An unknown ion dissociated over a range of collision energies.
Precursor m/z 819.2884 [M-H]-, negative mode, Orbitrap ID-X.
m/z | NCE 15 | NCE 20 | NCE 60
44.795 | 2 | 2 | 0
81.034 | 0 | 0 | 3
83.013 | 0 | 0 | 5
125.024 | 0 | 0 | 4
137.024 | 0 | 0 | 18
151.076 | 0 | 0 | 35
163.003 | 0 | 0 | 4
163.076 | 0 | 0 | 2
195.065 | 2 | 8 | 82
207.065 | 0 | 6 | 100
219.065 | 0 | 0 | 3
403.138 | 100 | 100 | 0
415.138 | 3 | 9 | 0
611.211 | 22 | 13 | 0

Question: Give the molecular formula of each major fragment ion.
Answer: 611.211 C32H35O12-, 207.065 C11H11O4-, 195.065 C10H11O4-, 151.076 C9H11O2-, 137.024 C7H5O3-
Question: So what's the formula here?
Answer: C43H48O16
Question: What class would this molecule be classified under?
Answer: Benzenoids > Benzene and substituted derivatives > Diphenylmethanes
Question: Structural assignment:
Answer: CCCC(=O)c1c(O)c(CC2=C(O)C(C)(C)C(=O)C(C(C)=O)=C2O)c(O)c(Cc2c(O)c(CC3=C(O)C(C)(C)C(=O)C(C(C)=O)=C3O)c(O)c(C(=O)CCC)c2O)c1O
Question: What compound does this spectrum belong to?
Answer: Dryocrassin ABBA
